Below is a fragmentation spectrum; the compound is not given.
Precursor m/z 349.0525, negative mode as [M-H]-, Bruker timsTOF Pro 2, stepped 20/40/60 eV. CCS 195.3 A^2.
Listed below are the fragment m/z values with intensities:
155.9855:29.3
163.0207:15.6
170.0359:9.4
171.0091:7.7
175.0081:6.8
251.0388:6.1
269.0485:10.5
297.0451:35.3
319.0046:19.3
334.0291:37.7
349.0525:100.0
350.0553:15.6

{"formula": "C15H15ClN4O2S", "smiles": "COc1cc(NCc2nc(-c3cccs3)n[nH]2)c(OC)cc1Cl"}
